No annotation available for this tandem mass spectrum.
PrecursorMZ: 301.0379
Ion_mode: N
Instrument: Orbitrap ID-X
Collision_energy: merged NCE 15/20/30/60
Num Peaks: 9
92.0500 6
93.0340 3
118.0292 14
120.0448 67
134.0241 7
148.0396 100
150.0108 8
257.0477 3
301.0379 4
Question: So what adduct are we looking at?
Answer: [M-H]-
Question: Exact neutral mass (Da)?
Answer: 302.0458
Question: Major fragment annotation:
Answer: 134.0241 C7H4NO2-, 120.0448 C7H6NO-, 118.0292 C7H4NO-
Question: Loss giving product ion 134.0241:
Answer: C8H6ClNO
Question: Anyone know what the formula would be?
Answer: C15H11ClN2O3
Question: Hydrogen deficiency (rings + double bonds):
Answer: 11
Question: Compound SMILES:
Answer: O=C(Cn1c(=O)oc2ccccc21)Nc1ccc(Cl)cc1
